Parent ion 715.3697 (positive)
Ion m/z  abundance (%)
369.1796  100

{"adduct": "[2M+Na]+", "formula": "C19H26N2O4", "precursor_ion": "C38H52N4NaO8+", "fragments": "369.1796 C19H26N2NaO4+", "instrument": "Bruker timsTOF Pro 2", "collision_energy": "60 eV", "ccs": "254.4"}
